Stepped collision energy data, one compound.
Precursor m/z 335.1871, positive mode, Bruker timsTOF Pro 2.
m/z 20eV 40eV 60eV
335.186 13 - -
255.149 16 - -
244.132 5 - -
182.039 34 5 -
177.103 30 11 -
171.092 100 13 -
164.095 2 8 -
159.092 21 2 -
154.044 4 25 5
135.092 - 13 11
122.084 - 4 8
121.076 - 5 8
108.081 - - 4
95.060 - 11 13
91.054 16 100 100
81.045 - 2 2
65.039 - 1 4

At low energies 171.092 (C11H11N2+) dominates the spectrum; 91.054 (C7H7+) does so at high energies.
Anyone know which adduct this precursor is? [M+H]+. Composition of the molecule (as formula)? C20H22N4O. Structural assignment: CC(=O)Nc1cc(NCc2cnn(Cc3ccccc3)c2)ccc1C.
